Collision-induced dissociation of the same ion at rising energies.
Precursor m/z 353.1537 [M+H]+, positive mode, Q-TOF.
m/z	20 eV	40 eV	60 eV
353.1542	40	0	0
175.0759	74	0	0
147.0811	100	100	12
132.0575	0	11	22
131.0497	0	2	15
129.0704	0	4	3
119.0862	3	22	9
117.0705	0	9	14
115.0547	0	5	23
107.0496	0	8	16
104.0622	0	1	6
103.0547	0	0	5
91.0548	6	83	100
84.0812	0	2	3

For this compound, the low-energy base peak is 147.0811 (C10H11O+) and the high-energy base peak is 91.0548 (C7H7+).
Determine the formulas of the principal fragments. 175.0759 C11H11O2+, 147.0811 C10H11O+, 132.0575 C9H8O+, 131.0497 C9H7O+, 119.0862 C9H11+, 117.0705 C9H9+, 115.0547 C9H7+, 107.0496 C7H7O+. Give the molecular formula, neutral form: C17H24N2O4S. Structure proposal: COc1ccccc1C1(C(=O)NC2CCN(S(C)(=O)=O)CC2)CC1.
